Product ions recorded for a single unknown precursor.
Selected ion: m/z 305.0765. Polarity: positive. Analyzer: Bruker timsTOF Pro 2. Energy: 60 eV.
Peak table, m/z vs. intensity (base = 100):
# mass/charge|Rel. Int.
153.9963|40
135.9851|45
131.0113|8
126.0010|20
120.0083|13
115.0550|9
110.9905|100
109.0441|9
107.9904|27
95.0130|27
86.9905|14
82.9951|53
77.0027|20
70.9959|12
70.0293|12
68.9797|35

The [M+H]+ assignment implies a neutral mass of 305.0765 - 1.0073 = 304.0692 Da.
Mass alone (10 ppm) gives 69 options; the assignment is C15H13FN2O2S, error +3.4 ppm, RDBE 10.
Fragment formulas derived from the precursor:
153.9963 C6H4NO2S+, loss of C9H10FN
135.9851 C6H2NOS+, loss of C9H12FNO
110.9905 C5H3OS+, loss of C10H11FN2O
107.9904 C5H2NS+, loss of C10H12FNO2
82.9951 C4H3S+, loss of C11H11FN2O2
The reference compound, c1(C2(NC(=O)c3cc(C(N)=O)cs3)CC2)cccc(F)c1, has the formula C15H13FN2O2S.
